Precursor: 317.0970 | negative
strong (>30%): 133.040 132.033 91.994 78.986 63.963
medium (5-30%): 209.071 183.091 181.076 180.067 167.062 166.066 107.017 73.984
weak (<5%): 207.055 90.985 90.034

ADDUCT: [M-H]-
CANDIDATE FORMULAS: C9H18N8OS2 (-0.7 ppm), C12H21ClF2O5 (-0.9 ppm), C16H18N2O3S (+1.5 ppm), C11H21F3N2OS2 (-1.5 ppm), C15H23ClO3S (-4.3 ppm); 64 CHNOPSFCl formulas within 10 ppm
FORMULA: C16H18N2O3S
FRAGMENTS: 132.033 C7H4N2O-; 91.994 C2H4O2S-; 78.986 CH3O2S-
SMILES: CC(C(=O)Nc1ccccc1Nc1ccccc1)S(C)(=O)=O
NAME: 2-methanesulfonyl-N-[2-(phenylamino)phenyl]propanamide
INSTRUMENT: Bruker timsTOF Pro 2
COLLISION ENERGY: 60 eV
CCS: 173.7
